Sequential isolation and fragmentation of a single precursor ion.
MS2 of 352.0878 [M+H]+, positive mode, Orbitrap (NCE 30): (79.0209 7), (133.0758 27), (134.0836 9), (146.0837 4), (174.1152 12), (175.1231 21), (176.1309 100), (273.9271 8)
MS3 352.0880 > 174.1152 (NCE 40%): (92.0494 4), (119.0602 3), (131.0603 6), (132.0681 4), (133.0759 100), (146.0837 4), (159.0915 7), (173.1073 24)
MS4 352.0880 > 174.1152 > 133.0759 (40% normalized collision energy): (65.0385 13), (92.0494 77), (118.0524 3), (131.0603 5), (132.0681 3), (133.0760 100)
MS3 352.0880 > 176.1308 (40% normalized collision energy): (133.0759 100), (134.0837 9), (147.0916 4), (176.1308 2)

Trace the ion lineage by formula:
C16H19ClN3O2S+ -(C5H5ClNO2S)-> C11H14N2+ -(C3H5)-> C8H9N2+
C16H19ClN3O2S+ -(C5H3ClNO2S)-> C11H16N2+
1. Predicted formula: C16H18ClN3O2S
2. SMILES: CC1CN(C)c2ccccc2N(S(=O)(=O)c2cncc(Cl)c2)C1
